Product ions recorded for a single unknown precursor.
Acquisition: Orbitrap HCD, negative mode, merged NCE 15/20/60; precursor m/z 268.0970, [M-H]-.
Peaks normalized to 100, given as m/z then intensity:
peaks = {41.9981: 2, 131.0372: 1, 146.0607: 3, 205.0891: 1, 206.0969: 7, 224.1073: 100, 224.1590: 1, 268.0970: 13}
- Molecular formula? C16H15NO3
- Enter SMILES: Cc1cccc(C)c1NC(=O)c1ccccc1C(=O)O
- Name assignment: Ftaxilide
